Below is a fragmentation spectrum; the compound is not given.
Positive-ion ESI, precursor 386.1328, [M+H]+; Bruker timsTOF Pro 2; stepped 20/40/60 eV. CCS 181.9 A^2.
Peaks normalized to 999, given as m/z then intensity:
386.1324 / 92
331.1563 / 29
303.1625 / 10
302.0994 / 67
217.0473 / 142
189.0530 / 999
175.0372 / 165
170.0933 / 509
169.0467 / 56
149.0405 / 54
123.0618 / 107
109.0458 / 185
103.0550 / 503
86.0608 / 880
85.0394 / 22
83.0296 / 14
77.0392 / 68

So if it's [M+H]+, the molecule itself is 386.1328 - 1.0073 = 385.1255 Da.
Searched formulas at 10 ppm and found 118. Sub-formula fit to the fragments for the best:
C10H18F3N9O2S -0.3 ppm, 99%
C17H18F3N3O4 +1.5 ppm, 99%
C13H23ClF2N5O2P +2.4 ppm, 100%
The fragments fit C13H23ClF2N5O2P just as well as C17H18F3N3O4, but the true formula is C17H18F3N3O4 (+1.5 ppm, RDBE 9).
The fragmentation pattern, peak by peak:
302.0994 C14H15F3NO3+, loss of C3H4N2O
217.0473 C10H8F3O2+, loss of C7H11N3O2
189.0530 C9H8F3O+, loss of C8H11N3O3
175.0372 C8H6F3O+, loss of C9H13N3O3
86.0608 C4H8NO+, loss of C13H11F3N2O3
The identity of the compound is Cc1noc(C2COCCN2C(=O)CCc2ccccc2OC(F)(F)F)n1, formula C17H18F3N3O4.
